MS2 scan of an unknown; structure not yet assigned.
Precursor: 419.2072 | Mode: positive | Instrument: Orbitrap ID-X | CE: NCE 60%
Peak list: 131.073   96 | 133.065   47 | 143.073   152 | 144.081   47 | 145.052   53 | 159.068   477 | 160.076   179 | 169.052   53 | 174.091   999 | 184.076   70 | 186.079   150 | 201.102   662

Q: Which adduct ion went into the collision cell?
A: [M+H]+
Q: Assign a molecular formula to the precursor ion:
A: C24H27N4O3+
Q: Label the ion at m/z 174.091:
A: C11H12NO+
Q: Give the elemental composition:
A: C24H26N4O3
Q: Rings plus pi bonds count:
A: 14
Q: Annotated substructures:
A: amide; methoxy; benzene ring; indole; pyrazole
Q: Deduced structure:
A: COc1ccc(-c2n[nH]c(C)c2CC(=O)NCCc2c[nH]c3ccc(OC)cc23)cc1
